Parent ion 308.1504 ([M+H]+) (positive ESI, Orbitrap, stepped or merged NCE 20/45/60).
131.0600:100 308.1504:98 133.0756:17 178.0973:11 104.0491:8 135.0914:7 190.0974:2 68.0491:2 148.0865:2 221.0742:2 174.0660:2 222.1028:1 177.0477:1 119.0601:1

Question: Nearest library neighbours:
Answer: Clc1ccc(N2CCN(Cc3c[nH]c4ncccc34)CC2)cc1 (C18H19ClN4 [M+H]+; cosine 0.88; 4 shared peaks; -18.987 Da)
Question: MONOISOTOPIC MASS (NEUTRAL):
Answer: 307.1433
Question: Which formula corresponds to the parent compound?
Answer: C17H17N5O
Question: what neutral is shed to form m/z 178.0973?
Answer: C8H6N2
Question: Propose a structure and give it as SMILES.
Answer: Cc1cc(C(=O)NCc2nc3ccccc3[nH]2)nc(C2CC2)n1
